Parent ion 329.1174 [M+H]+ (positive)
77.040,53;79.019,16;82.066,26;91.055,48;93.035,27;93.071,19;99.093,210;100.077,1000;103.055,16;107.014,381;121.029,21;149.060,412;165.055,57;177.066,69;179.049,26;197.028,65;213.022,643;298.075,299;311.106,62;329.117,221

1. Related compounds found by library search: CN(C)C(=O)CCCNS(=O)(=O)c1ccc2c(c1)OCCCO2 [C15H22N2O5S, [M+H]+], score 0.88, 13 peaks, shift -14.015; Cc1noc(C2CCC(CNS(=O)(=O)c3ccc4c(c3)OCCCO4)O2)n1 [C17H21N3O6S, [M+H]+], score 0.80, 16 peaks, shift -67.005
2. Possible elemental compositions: C14H20N2O5S (+2.5 ppm), C9H18ClF5N4O (+3.6 ppm), C13H23Cl2FN2O2 (-5.9 ppm), C11H24N2O5S2 (-7.7 ppm), C11H22Cl2N4O3 (+9.8 ppm); 67 CHNOPSFCl formulas within 10 ppm
3. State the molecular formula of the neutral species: C14H20N2O5S
4. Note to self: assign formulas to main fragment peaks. 298.075 C13H16NO5S+; 213.022 C9H9O4S+; 149.060 C9H9O2+; 107.014 C6H3O2+; 100.077 C5H10NO+
5. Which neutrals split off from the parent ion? CH5N (methylamine) to 298.075
6. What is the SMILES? C1COc2ccc(S(=O)(=O)NCCCC(=O)NC)cc2OC1
7. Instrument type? Bruker timsTOF Pro 2
8. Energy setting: stepped 20/40/60 eV
9. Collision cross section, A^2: 177.9
